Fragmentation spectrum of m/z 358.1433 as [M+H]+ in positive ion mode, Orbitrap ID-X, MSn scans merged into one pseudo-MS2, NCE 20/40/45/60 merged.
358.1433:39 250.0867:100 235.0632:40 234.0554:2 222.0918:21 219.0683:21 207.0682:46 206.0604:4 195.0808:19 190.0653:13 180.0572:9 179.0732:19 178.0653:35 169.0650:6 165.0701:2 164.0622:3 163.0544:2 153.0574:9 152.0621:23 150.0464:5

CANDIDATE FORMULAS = C13H17F2N7O3 (-0.2 ppm), C23H19NO3 (-1.3 ppm), C16H19N7OS (-3.2 ppm), C12H21F6NO4 (-4.1 ppm), C16H24FN3OS2 (+4.3 ppm); 38 CHNOPSFCl formulas within 5 ppm
FORMULA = C23H19NO3
GROUPS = lactam, methoxy, benzene ring
SMILES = COc1ccc(C(=C2C(=O)Nc3ccccc32)c2ccc(OC)cc2)cc1
